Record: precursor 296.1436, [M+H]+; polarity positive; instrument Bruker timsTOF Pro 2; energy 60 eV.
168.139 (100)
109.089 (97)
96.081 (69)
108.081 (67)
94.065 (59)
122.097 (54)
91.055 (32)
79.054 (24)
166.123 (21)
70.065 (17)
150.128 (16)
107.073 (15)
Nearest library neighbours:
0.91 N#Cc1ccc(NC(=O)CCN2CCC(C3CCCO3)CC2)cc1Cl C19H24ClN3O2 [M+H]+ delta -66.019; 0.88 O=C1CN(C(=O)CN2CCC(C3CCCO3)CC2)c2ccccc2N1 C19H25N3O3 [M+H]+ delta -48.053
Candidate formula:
C14H21N3O2S
Major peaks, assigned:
168.139 C10H18NO+; 122.097 C8H12N+; 109.089 C7H11N+; 108.081 C7H10N+; 96.081 C6H10N+; 94.065 C6H8N+; 91.055 C7H7+; 79.054 C6H7+
Hydrogen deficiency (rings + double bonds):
6
Give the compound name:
2-[4-(oxolan-2-yl)piperidin-1-yl]-N-(1,3-thiazol-2-yl)acetamide
Which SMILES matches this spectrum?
O=C(CN1CCC(C2CCCO2)CC1)Nc1nccs1
